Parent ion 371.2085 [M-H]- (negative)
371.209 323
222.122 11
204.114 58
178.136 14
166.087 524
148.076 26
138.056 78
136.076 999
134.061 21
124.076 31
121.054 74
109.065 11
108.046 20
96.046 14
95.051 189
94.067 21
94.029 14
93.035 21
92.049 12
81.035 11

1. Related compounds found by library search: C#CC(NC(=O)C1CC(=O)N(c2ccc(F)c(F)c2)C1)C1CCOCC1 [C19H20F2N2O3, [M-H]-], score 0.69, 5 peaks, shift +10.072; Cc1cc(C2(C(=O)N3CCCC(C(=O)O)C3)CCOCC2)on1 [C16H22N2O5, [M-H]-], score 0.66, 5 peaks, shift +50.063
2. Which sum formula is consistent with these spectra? C20H28N4O3
3. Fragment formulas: 166.087 C9H12NO2-; 138.056 C7H8NO2-; 136.076 C8H10NO-; 121.054 C5H5N4-; 95.051 C6H7O-
4. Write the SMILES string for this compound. o1c(C)ccc1C1COCCN1C(=O)Nc1cn(C)nc1C1CCCCC1
5. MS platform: Bruker timsTOF Pro 2
6. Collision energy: 20/40/60 eV combined
7. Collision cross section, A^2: 198.8
